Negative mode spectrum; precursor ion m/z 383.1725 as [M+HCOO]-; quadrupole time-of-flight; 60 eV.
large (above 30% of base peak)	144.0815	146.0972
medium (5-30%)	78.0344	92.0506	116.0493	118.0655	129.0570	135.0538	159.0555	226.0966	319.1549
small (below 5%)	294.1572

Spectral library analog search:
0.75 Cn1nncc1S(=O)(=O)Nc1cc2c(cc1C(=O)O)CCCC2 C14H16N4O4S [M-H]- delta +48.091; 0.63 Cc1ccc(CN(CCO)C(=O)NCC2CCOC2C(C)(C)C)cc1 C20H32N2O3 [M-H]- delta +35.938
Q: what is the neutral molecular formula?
C19H22N4O2
For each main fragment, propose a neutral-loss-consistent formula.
146.0972 C10H12N-; 144.0815 C10H10N-; 92.0506 C6H6N-
Compound:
(3-{4-[(pyridin-3-yl)methyl]piperidine-1-carbonyl}phenyl)urea
Output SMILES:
NC(=O)Nc1cccc(C(=O)N2CCC(Cc3cccnc3)CC2)c1
